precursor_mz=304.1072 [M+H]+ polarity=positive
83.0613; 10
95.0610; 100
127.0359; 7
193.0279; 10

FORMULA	C13H13F4N3O
FRAGMENTS	193.0279 C8H5F4O+; 83.0613 C4H7N2+
SMILES	Cn1nccc1CNCc1c(F)cccc1OC(F)(F)F
NAME	{[2-fluoro-6-(trifluoromethoxy)phenyl]methyl}[(1-methyl-1H-pyrazol-5-yl)methyl]amine
INSTRUMENT	Bruker timsTOF Pro 2
COLLISION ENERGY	40 eV
CCS	160.8
